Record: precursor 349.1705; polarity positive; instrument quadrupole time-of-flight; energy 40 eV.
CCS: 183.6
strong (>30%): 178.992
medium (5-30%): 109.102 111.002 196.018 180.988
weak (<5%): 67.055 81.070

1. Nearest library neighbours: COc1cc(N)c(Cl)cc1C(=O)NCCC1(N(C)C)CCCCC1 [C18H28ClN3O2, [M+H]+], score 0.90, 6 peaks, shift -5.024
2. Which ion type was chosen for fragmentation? [M+H]+
3. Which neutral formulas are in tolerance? C14H23ClF2N6 (-2.5 ppm), C17H24N4O2S (+3.5 ppm), C11H27Cl2FN6O (+7.1 ppm); 53 CHNOPSFCl formulas within 10 ppm
4. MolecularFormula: C17H24N4O2S
5. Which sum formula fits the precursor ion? C17H25N4O2S+
6. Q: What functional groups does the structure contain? amide, tertiary amine, thiazole, pyrimidine
7. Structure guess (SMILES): CN(C)C1(CNC(=O)c2cnc3sccn3c2=O)CCCCCC1
